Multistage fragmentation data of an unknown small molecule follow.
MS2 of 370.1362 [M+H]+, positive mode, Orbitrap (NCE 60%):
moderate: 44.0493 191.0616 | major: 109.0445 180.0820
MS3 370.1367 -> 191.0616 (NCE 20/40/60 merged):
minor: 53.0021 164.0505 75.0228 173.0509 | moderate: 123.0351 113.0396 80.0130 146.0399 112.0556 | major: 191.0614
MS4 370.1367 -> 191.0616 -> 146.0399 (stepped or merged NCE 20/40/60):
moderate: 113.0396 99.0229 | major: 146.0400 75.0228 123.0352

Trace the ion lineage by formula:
C20H18F2N3O2+ -(C10H10FNO)-> C10H8FN2O+ -(CH3NO)-> C9H5FN+
Formula: C20H17F2N3O2
Smiles: O=C(Cc1ccc(F)cc1)NCCOc1ccc(-c2ccc(F)cc2)nn1
